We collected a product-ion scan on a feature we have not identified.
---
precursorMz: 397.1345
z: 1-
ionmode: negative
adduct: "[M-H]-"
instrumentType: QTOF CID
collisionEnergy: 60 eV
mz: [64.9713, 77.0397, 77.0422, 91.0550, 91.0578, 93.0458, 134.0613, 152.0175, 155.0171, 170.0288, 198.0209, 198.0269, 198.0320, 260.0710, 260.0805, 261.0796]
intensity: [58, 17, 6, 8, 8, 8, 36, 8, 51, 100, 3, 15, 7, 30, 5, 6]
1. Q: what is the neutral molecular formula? C20H22N4O3S
2. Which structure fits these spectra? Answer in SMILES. Cc1ccc(S(=O)(=O)NCc2ccccc2)cc1C(=O)NC(C)c1ncc[nH]1
